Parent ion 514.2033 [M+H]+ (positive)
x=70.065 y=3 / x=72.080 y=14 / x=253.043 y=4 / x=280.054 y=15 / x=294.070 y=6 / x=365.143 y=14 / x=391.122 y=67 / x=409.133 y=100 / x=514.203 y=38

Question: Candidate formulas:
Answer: C27H27N7O2S (+2.6 ppm), C22H33FN5O4PS (-2.9 ppm), C17H32ClF4N5O6 (-3.3 ppm); 167 CHNOPSFCl formulas within 5 ppm
Question: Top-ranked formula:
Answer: C27H27N7O2S
Question: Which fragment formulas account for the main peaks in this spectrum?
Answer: 391.122 C21H19N4O2S+; 280.054 C15H10N3OS+; 72.080 C4H10N+
Question: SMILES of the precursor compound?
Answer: c1cccc2c1sc1c(C(=O)NCc3cnc(C)cn3)c(=O)c3ccc(N4CCCN(C)CC4)nc3n12
Question: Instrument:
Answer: Orbitrap ID-X, MSn scans merged into one pseudo-MS2
Question: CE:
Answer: NCE 20/30/40/60 merged
